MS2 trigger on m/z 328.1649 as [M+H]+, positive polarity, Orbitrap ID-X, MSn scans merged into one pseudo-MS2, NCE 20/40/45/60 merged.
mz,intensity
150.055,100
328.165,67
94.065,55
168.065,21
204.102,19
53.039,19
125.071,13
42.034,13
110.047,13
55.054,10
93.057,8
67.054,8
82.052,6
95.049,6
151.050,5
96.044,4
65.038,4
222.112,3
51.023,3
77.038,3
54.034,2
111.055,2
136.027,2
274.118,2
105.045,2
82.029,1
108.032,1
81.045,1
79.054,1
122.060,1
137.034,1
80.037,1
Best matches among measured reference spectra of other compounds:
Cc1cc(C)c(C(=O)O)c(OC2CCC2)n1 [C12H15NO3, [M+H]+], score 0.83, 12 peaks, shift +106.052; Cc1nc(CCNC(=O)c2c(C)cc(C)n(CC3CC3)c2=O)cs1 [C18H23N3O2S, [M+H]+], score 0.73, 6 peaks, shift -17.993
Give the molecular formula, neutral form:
C18H21N3O3
Deduced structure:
C(=O)(Nc1ccc(OC)nc1)c1c(C)cc(C)n(CC2CC2)c1=O
